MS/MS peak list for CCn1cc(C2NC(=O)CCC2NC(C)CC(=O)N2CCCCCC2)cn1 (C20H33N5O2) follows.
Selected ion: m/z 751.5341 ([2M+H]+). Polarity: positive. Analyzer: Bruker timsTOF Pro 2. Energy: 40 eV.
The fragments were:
# Moderate
185.1681; 218.1310; 359.2437 [C20H31N4O2+]
# Intense
260.1400 [C14H18N3O2+]; 376.2721 [C20H34N5O2+]
